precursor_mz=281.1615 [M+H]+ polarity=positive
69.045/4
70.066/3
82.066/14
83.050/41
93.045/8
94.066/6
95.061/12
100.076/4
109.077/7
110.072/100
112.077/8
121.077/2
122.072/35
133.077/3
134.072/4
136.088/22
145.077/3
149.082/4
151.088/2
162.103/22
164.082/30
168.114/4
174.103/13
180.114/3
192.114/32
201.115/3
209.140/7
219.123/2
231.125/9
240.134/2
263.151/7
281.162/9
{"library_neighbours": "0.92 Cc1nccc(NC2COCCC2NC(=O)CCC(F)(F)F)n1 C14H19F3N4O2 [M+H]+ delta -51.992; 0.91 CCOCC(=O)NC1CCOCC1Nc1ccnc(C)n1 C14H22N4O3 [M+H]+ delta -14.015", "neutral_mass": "280.1535", "formula": "C13H20N4O3", "fragments": "122.072 C6H8N3+; 110.072 C5H8N3+; 83.050 C5H7O+", "smiles": "COCC(=O)NC1CCOCC1Nc1ccnc(C)n1", "instrument": "Bruker timsTOF Pro 2", "collision_energy": "40 eV", "ccs": "167.7"}
